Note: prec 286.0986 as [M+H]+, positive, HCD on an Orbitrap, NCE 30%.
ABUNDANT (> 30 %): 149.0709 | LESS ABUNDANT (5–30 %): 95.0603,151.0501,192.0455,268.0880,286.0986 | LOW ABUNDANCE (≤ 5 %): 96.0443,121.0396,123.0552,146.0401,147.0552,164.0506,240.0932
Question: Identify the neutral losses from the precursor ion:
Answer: H2O (water) to 268.0880
Question: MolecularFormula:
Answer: C15H12FN3O2
Question: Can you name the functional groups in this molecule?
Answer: amide, benzene ring, pyridine, aryl fluoride
Question: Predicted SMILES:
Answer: O=C(Nc1cccnc1)C1CC(c2ccc(F)cc2)=NO1
